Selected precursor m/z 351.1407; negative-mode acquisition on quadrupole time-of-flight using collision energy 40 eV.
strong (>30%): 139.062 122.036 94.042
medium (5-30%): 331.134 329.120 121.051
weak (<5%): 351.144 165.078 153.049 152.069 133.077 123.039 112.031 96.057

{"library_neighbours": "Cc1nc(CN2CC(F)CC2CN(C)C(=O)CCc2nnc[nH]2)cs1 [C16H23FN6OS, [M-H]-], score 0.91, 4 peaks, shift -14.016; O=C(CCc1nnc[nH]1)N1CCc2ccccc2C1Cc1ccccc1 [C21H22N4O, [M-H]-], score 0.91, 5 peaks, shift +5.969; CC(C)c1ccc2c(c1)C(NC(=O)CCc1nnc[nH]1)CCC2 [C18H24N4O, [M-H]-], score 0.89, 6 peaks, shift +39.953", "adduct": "[M-H]-", "neutral_mass": "352.1482", "formula": "C15H21FN6OS", "precursor_ion": "C15H20FN6OS-", "fragments": "331.134 C15H19N6OS-; 139.062 C5H7N4O-; 122.036 C5H4N3O-; 121.051 C5H5N4-; 94.042 C4H4N3-", "neutral_losses": "FH (hydrogen fluoride) to 331.134", "smiles": "Cc1nc(CN2CC(F)CC2CNC(=O)CCc2nnc[nH]2)cs1"}
